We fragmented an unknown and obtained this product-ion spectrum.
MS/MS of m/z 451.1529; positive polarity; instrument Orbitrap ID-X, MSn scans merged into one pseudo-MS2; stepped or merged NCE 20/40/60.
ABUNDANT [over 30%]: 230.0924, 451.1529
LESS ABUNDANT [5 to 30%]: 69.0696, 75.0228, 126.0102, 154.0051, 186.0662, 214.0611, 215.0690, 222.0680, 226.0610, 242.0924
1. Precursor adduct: [M+H]+
2. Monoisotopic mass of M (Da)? 450.1459
3. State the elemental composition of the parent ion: C24H24ClN4O3+
4. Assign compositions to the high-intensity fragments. 230.0924 C12H12N3O2+; 222.0680 C12H13ClNO+; 214.0611 C11H8N3O2+
5. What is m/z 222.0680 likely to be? C12H13ClNO+
6. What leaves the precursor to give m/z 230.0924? C12H12ClNO
7. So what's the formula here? C24H23ClN4O3
8. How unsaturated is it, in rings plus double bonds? 15
9. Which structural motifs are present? amide; methoxy; nitrile; benzene ring; pyridine; piperidine; aryl chloride
10. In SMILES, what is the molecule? c1(C#N)cnc2cc(OC)c(OC)cc2c1N1CCC(C(=O)Nc2cccc(Cl)c2)CC1
11. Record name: N-(3-CHLOROPHENYL)-1-(3-CYANO-6,7-DIMETHOXYQUINOLIN-4-YL)PIPERIDINE-4-CARBOXAMIDE
